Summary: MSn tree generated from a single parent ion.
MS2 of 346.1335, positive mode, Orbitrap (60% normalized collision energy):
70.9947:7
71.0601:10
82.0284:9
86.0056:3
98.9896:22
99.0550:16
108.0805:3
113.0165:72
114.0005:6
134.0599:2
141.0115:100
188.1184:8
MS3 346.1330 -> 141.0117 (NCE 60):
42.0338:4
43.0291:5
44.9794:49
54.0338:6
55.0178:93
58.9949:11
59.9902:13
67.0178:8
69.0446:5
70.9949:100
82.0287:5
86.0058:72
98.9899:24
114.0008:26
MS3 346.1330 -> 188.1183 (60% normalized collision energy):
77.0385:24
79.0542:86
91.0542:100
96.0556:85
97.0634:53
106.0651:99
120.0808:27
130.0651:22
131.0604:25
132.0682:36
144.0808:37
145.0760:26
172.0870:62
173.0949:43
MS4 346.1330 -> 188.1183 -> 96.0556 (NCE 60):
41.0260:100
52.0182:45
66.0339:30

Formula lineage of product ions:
C16H20N5O2S+ -(C11H15N3O)-> C5H5N2OS+
C16H20N5O2S+ -(C5H6N2O2S)-> C11H14N3+ -(C7H8)-> C4H6N3+
1. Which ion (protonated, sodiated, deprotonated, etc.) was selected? [M+H]+
2. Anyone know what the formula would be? C16H19N5O2S
3. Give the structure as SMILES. CC(CC(=O)Nc1ccccc1C)=NNC(=O)Cc1csc(N)n1
4. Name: (3E)-3-{2-[(2-amino-1,3-thiazol-4-yl)acetyl]hydrazinylidene}-N-(2-methylphenyl)butanamide
